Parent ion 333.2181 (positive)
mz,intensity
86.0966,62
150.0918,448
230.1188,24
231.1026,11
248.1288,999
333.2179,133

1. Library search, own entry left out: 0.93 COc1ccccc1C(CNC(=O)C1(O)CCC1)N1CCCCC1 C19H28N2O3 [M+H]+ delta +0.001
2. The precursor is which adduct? [M+H]+
3. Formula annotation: C19H28N2O3
4. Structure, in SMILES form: COc1ccc(C(CNC(=O)C2(O)CCC2)N2CCCCC2)cc1
5. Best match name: 1-hydroxy-N-[2-(4-methoxyphenyl)-2-(piperidin-1-yl)ethyl]cyclobutane-1-carboxamide
6. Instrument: Bruker timsTOF Pro 2
7. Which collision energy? 20 eV
8. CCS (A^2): 183.7
